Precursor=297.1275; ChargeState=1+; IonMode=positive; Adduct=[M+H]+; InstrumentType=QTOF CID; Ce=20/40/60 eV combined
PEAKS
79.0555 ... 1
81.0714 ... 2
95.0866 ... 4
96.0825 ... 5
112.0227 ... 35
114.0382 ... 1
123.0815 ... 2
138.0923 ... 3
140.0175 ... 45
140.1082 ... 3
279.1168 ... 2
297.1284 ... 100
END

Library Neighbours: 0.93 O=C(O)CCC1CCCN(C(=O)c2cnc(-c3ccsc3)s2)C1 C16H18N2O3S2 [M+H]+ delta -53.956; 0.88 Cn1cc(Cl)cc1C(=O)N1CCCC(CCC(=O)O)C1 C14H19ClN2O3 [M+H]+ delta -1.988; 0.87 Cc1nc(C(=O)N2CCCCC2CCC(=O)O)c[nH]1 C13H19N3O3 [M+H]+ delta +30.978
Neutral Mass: 296.1195
Formula: C14H20N2O3S
Fragments: 140.0175 C6H6NOS+, 112.0227 C5H6NS+, 96.0825 C6H10N+
Rdbe: 6
Smiles: C(CC(=O)O)C1CCCN(C(=O)c2cnc(CC)s2)C1
Name: 3-[1-(2-ethyl-1,3-thiazole-5-carbonyl)piperidin-3-yl]propanoic acid
